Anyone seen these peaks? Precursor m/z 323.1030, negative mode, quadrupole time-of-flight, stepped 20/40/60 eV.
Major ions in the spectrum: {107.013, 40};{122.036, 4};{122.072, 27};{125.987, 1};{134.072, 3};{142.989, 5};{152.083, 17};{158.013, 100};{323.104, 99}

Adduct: [M-H]-
Formula: C13H17ClN6O2
Fragments: 158.013 C5H5ClN3O-; 152.083 C7H10N3O-; 122.072 C6H8N3-
Rdbe: 8
Smiles: COc1ncc(Cl)c(NCC2CCOC2c2nnc(C)[nH]2)n1
